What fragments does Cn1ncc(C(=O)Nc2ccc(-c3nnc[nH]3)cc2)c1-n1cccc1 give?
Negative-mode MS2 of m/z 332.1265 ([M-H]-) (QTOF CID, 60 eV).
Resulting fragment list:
- 64.007	0.07
- 66.035	0.14 (C4H4N-)
- 79.031	0.03 (C4H3N2-)
- 129.046	0.08 (C8H5N2-)
- 130.055	0.02 (C8H6N2-)
- 131.048	0.04
- 142.041	0.12 (C8H4N3-)
- 157.041	0.15 (C9H5N2O-)
- 158.059	0.20
- 159.068	0.06 (C8H7N4-)
- 185.047	1.00 (C9H5N4O-)
